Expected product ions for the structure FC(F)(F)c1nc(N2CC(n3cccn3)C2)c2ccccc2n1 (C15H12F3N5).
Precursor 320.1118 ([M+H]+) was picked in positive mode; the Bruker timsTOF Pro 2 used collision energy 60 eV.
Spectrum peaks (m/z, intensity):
mz 140.051 abund 100
mz 167.061 abund 43 "C11H7N2+"
mz 129.046 abund 36 "C8H5N2+"
mz 212.063 abund 33 "C12H7FN3+"
mz 182.073 abund 27 "C11H8N3+"
mz 231.062 abund 24 "C12H7F2N3+"
mz 115.055 abund 22
mz 155.061 abund 21 "C10H7N2+"
mz 185.052 abund 18
mz 204.040 abund 17 "C10H4F2N3+"
mz 102.035 abund 17
mz 232.068 abund 14 "C12H8F2N3+"
mz 78.016 abund 14
mz 152.032 abund 14
mz 154.042 abund 12 "C9H4N3+"
mz 128.051 abund 9
CCS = 168.2
